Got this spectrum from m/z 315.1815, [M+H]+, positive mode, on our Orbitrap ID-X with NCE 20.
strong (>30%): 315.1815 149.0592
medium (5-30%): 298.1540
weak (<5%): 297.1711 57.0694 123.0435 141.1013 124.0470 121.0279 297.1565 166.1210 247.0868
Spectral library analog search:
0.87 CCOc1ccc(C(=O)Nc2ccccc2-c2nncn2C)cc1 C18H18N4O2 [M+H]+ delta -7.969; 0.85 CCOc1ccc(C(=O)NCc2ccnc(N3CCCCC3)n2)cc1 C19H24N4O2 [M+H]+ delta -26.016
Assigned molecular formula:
C17H22N4O2
Label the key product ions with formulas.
298.1540 C17H20N3O2+, 297.1711 C17H21N4O+, 149.0592 C9H9O2+
Give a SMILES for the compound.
CCOc1ccc(C(=O)NCc2cc(C)nc(N(C)C)n2)cc1
